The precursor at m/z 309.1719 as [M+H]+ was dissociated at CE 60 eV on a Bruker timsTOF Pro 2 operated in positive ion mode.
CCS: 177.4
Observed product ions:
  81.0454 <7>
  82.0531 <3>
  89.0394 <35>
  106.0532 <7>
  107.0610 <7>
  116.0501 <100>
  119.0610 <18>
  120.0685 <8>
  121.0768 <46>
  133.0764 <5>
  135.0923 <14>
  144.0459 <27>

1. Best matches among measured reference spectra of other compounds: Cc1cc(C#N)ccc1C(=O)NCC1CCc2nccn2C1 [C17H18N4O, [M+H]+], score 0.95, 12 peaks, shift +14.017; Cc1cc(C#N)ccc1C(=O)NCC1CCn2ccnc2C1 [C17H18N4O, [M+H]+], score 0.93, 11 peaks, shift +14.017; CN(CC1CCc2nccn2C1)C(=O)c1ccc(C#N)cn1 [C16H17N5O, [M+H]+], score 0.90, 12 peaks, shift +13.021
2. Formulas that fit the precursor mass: C18H20N4O (+3.0 ppm), C12H22F2N4O3 (-4.5 ppm), C14H26ClFN2O2 (-6.7 ppm); 23 CHNOPSFCl formulas within 10 ppm
3. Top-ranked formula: C18H20N4O
4. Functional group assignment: amide, nitrile, benzene ring, imidazole
5. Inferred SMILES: C1Cn2ccnc2CC1CN(C)C(=O)c1ccc(C#N)cc1C
